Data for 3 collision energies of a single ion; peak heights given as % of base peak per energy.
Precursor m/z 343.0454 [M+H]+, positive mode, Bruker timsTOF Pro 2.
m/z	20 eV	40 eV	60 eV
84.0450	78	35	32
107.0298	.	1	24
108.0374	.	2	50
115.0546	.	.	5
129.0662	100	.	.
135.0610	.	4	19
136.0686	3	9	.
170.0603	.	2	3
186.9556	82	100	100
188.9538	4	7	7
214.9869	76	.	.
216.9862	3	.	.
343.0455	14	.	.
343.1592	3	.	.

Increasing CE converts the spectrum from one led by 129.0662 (C5H9N2O2+) to one led by 186.9556 (C7H5BrF+).
- Key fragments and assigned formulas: 214.9869 C9H9BrF+, 186.9556 C7H5BrF+, 135.0610 C9H8F+, 129.0662 C5H9N2O2+, 84.0450 C4H6NO+
- Elemental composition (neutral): C14H16BrFN2O2
- Putative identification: N-[1-(3-bromo-5-fluorophenyl)propyl]-5-oxopyrrolidine-2-carboxamide
- Resolved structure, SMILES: CCC(NC(=O)C1CCC(=O)N1)c1cc(F)cc(Br)c1
